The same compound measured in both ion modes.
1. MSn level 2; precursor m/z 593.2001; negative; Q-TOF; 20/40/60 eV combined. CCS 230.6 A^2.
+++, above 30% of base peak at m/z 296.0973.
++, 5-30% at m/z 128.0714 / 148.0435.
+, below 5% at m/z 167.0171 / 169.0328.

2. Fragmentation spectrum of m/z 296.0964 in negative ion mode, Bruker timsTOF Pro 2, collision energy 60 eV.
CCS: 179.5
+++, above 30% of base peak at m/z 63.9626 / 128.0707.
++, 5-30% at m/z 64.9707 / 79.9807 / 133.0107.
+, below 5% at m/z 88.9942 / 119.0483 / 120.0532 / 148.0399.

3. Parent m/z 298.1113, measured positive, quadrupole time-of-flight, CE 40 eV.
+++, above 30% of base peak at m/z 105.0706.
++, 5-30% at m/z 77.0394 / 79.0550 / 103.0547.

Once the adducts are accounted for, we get 297.1037 from 593.2001 as [2M-H]-, 297.1037 from 296.0964 as [M-H]-, 297.1040 from 298.1113 as [M+H]+.
formula: C14H19NO4S
fragments: from the [M-H]- precursor, 133.0107 C8H5S-; 128.0707 C6H10NO2-; 79.9807 H2NO2S-; 64.9707 HO2S-; 63.9626 O2S-
smiles: O=C(O)C1CCN(S(=O)(=O)CCc2ccccc2)CC1
